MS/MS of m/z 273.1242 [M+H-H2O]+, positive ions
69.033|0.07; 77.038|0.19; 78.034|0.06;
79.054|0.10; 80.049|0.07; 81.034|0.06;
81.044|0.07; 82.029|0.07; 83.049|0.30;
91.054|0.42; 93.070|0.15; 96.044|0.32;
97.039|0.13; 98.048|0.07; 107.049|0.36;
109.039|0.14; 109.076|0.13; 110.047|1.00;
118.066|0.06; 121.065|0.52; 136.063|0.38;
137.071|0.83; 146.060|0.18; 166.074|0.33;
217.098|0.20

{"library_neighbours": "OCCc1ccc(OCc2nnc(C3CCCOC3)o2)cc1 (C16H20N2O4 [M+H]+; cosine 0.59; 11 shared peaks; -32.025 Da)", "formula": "C15H18N2O4", "fragments": "166.074 C8H10N2O2+, 137.071 C7H9N2O+, 136.063 C7H8N2O+, 121.065 C8H9O+, 110.047 C5H6N2O+, 107.049 C7H7O+, 91.054 C7H7+, 83.049 C5H7O+", "smiles": "OCc1ccc(OCc2nnc(C3CCCOC3)o2)cc1", "instrument": "Bruker timsTOF Pro 2", "collision_energy": "40 eV", "ccs": "164.1"}
